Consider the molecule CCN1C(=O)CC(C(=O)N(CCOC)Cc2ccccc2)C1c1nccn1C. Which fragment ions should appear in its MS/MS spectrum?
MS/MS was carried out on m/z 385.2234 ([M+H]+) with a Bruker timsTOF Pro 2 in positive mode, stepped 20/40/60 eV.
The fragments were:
385.2243;1.000 <C21H29N4O3+>,91.0554;0.550 <C7H7+>,138.1034;0.229 <C7H12N3+>,220.1090;0.169 <C11H14N3O2+>,192.1125;0.072 <C10H14N3O+>,138.0558;0.067 <C7H8NO2+>,340.1667;0.064 <C19H22N3O3+>,83.0617;0.049 <C4H7N2+>,173.1079;0.038,119.0613;0.029 <C7H7N2+>,258.1604;0.028 <C15H20N3O+>,121.0767;0.025 <C7H9N2+>,303.1710;0.024 <C17H23N2O3+>,175.0507;0.024 <C9H7N2O2+>,164.1076;0.024 <C10H14NO+>,222.1243;0.022 <C11H16N3O2+>,123.0560;0.020
CCS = 190.8
